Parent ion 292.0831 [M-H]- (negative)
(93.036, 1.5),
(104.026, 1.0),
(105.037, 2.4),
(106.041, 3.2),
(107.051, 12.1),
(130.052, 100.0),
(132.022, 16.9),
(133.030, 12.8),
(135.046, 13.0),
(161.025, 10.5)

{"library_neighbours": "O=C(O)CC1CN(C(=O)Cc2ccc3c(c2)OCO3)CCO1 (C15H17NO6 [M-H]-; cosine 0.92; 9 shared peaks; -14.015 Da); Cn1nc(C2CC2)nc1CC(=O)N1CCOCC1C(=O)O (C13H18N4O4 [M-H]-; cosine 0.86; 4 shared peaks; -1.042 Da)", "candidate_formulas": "C10H12ClN9 (-0.1 ppm), C14H15NO6 (+1.5 ppm), C7H13ClFN9O (-4.0 ppm), C9H16ClF4N3O (-4.9 ppm); 32 CHNOPSFCl formulas within 10 ppm", "formula": "C14H15NO6", "fragments": "135.046 C8H7O2-; 132.022 C8H4O2-; 130.052 C5H8NO3-", "rdbe": "8", "smiles": "O=C(O)C1COCCN1C(=O)Cc1ccc2c(c1)OCO2", "instrument": "Bruker timsTOF Pro 2", "collision_energy": "40 eV", "ccs": "170.9"}
